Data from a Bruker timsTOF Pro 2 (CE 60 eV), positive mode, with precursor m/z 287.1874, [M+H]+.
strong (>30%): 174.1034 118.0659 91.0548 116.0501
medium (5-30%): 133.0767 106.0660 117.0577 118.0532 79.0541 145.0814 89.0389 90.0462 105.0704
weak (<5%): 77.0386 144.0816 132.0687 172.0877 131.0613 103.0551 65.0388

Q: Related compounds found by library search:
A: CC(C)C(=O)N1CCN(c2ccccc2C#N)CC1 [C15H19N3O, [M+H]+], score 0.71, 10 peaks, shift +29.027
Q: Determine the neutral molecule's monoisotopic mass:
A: 286.1794
Q: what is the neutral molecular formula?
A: C16H22N4O
Q: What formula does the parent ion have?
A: C16H23N4O+
Q: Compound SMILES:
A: Cc1cccc(-c2nc(C)nn2CC(=O)NCC(C)C)c1
